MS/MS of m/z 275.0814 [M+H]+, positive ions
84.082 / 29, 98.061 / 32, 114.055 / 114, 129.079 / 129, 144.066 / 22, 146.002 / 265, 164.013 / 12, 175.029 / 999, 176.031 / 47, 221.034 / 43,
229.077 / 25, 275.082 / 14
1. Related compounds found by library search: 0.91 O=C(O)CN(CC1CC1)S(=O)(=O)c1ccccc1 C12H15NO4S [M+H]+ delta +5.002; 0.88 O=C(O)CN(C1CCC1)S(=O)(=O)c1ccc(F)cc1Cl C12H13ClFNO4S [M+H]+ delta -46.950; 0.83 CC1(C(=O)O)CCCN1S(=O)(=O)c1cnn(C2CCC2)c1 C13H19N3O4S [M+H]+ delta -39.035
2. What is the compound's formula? C9H14N4O4S
3. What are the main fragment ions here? 175.029 C4H7N4O2S+; 146.002 C3H4N3O2S+; 114.055 C5H8NO2+
4. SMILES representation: Cn1ncc(S(=O)(=O)N(CC(=O)O)CC2CC2)n1
5. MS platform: Bruker timsTOF Pro 2
6. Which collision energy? 20 eV
7. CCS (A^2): 155.5
